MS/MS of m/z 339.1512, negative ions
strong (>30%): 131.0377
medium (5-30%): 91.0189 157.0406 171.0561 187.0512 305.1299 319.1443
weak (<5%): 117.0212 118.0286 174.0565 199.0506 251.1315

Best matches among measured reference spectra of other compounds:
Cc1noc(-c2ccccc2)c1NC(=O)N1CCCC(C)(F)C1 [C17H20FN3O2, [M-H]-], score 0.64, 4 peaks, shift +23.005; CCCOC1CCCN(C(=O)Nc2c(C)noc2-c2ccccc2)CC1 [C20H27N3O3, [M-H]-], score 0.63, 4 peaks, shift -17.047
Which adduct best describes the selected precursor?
[M-H]-
neutral_monoisotopic_mass:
340.1587
Write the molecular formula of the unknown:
C20H21FN2O2
Which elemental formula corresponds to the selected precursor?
C20H20FN2O2-
Predicted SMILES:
c1(F)ccc(C(=O)N2CCC(c3ccccc3C)C2)cc1NC(C)=O
Instrument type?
Bruker timsTOF Pro 2
Energy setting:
60 eV
Collision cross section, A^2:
185.8
